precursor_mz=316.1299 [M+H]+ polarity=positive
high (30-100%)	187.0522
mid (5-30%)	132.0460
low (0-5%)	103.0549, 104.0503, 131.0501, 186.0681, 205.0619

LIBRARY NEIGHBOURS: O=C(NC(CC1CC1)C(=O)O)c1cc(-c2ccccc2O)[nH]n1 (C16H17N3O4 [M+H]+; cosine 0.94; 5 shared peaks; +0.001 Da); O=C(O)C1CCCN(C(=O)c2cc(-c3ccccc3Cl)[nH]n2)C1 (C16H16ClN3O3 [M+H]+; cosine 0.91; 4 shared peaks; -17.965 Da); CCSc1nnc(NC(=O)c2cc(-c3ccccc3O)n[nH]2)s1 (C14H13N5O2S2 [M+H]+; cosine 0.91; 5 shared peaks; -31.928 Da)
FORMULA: C16H17N3O4
RDBE: 10
SMILES: O=C(NC1CCC(C(=O)O)C1)c1cc(-c2ccccc2O)[nH]n1
INSTRUMENT: Bruker timsTOF Pro 2
COLLISION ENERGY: 40 eV
CCS: 174.6
